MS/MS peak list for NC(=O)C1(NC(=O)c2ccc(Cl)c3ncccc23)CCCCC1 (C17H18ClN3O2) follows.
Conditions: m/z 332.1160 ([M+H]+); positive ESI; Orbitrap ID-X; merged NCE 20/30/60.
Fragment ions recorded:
large (over 30%) at m/z 287.0947 [C16H16ClN2O+], 332.1160 [C17H19ClN3O2+].
medium (5 to 30%) at m/z 163.0182, 180.0210, 190.0054 [C10H5ClNO+], 192.0209 [C10H7ClNO+], 207.0320 [C10H8ClN2O+], 257.0840 [C15H14ClN2+].
small (up to 5%) at m/z 104.0492 [C7H6N+], 162.0103 [C9H5ClN+], 164.0260 [C9H7ClN+], 166.0053, 259.0995 [C15H16ClN2+], 269.0840 [C16H14ClN2+], 315.0897 [C17H16ClN2O2+].
